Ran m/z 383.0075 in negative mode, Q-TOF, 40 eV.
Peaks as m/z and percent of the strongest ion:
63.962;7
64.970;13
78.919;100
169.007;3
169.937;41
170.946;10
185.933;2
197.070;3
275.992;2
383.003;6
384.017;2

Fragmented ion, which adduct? [M-H]-
Calc. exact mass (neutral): 384.0143
Parent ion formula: C15H16BrN2O3S-
Major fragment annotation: 170.946 C6H4BrO-; 169.937 C6H3BrO-; 169.007 C6H5N2O2S-; 78.919 Br-; 64.970 HO2S-; 63.962 O2S-
Which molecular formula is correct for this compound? C15H17BrN2O3S
What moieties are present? sulfonamide, benzene ring, pyridine, aryl bromide
Report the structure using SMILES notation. c1(S(=O)(=O)NCc2cccnc2)ccc(Br)c(OCCC)c1
